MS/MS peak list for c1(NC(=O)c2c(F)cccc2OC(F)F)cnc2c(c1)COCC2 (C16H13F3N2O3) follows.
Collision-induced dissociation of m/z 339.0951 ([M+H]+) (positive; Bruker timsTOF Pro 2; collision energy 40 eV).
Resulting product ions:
abundant: 131.0612 134.0608 135.0684 [C8H9NO+] 161.0717 241.0779 271.0884 309.0855 [C15H12F3N2O2+] 339.0958 [C16H14F3N2O3+]
CCS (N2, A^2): 175.4
